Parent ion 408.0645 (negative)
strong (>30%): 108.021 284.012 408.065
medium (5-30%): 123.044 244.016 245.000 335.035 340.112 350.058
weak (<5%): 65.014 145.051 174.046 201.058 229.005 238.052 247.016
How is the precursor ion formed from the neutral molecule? [M-H]-. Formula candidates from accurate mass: C22H16ClNO5 (+0.2 ppm), C12H13F6N3O6 (+2.3 ppm), C14H13FN7O5P (+4.4 ppm); 109 CHNOPSFCl formulas within 5 ppm. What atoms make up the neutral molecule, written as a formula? C22H16ClNO5. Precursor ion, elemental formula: C22H15ClNO5-. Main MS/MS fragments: 350.058 C20H13ClNO3-, 284.012 C15H7ClNO3-, 244.016 C13H7ClNO2-, 229.005 C13H6ClO2-, 123.044 C7H7O2-. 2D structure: COc1ccc(OCC(=O)Nc2ccc3c(=O)c4cccc(Cl)c4oc3c2)cc1. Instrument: Orbitrap ID-X. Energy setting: NCE 20/45/60 merged.
